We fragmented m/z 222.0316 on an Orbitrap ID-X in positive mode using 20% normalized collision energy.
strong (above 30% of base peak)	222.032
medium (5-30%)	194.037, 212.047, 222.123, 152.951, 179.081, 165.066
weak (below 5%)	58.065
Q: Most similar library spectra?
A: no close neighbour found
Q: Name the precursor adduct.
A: [M+H-H2O]+
Q: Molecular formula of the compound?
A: C11H10ClNO3
Q: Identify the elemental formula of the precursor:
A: C11H9ClNO2+
Q: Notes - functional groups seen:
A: carboxylic acid; lactam; benzene ring; aryl chloride
Q: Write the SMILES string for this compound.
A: C1CC(=O)N(c2ccc(Cl)c(C(=O)O)c2)C1
Q: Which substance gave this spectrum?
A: 2-CHLORO-5-(2-OXOPYRROLIDIN-1-YL)BENZOIC ACID
